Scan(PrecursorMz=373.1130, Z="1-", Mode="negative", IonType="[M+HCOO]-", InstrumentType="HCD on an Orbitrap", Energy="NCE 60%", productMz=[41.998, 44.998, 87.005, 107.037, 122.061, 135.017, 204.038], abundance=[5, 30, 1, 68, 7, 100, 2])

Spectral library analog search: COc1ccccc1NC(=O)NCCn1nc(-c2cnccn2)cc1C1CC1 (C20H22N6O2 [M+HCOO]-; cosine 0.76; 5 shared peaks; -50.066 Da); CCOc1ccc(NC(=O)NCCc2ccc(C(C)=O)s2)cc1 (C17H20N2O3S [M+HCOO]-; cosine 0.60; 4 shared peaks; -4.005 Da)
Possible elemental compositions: C14H15F3N4O2 (+0.3 ppm), C10H21ClN4O6 (-0.5 ppm), C13H26Cl2N2OS (+1.5 ppm), C19H18ClFN2 (+1.7 ppm), C11H16F4N4O3 (-3.2 ppm); 31 CHNOPSFCl formulas within 5 ppm
Predicted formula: C14H15F3N4O2
Which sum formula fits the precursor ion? C15H16F3N4O4-
Which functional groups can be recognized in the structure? methoxy, urea, benzene ring, pyrazole, trifluoromethyl
Resolved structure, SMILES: COc1cccc(NC(=O)NCCn2ccc(C(F)(F)F)n2)c1
